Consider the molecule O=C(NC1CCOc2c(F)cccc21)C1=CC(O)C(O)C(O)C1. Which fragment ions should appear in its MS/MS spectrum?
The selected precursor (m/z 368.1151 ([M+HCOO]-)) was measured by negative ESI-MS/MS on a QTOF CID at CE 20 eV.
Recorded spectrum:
<pre>
111.045;17 "C6H7O2-"
248.072;12 "C13H11FNO3-"
276.104;11 "C15H15FNO3-"
278.083;6 "C14H13FNO4-"
286.088;26 "C16H13FNO3-"
304.099;72 "C16H15FNO4-"
322.109;100 "C16H17FNO5-"
368.115;3
</pre>
Collision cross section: 182.2
